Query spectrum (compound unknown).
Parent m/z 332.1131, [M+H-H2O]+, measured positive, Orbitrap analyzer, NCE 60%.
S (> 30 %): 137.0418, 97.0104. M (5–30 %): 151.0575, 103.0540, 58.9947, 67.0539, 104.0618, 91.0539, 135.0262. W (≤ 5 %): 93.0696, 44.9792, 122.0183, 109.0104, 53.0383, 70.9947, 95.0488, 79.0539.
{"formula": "C18H23NO2S2", "groups": "amide; alcohol; thiophene", "smiles": "CC(O)c1ccc(CCNC(=O)C2(c3cccs3)CCCC2)s1"}
